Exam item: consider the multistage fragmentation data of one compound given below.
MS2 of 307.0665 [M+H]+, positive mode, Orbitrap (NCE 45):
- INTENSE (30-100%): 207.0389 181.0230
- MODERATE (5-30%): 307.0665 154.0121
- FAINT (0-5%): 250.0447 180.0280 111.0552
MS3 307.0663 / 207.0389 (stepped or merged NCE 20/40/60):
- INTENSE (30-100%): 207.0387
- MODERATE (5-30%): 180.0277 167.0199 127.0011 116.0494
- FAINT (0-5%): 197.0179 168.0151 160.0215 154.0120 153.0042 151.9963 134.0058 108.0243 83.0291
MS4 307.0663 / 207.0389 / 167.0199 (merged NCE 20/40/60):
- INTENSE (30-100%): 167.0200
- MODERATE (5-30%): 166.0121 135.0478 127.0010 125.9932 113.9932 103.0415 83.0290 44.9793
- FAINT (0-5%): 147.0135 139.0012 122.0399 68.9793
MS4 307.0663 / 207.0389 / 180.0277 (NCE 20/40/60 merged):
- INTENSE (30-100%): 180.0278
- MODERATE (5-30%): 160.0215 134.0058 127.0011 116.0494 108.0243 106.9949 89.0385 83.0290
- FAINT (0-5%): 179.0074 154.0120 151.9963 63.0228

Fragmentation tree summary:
C13H12FN4O2S+, minus C3H4N2O2 gives C10H8FN2S+, minus C2H2N gives C8H6FNS+
C13H12FN4O2S+, minus C3H4N2O2 gives C10H8FN2S+, minus CHN gives C9H7FNS+
Top-ranked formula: C13H11FN4O2S
Identify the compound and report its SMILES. O=C1CNC(=O)N1C1CN(c2nc3c(F)cccc3s2)C1
Library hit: 3-[1-(4-Fluoro-1,3-benzothiazol-2-yl)azetidin-3-yl]imidazolidine-2,4-dione
